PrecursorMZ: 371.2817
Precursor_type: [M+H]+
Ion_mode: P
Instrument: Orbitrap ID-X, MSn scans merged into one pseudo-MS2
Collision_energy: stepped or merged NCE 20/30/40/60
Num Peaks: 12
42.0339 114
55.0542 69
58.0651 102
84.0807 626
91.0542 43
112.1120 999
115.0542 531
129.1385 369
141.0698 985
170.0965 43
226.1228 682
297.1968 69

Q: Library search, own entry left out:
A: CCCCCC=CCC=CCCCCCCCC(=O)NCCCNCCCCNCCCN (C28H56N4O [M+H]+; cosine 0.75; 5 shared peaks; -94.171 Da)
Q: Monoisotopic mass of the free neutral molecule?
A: 370.2733
Q: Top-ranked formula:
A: C22H34N4O
Q: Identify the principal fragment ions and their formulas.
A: 226.1228 C15H16NO+; 141.0698 C11H9+; 129.1385 C7H17N2+; 112.1120 C7H14N+; 84.0807 C5H10N+
Q: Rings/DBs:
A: 8
Q: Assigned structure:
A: NCCCNCCCCNCCCNC(=O)Cc1cccc2ccccc12
Q: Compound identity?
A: Naspm
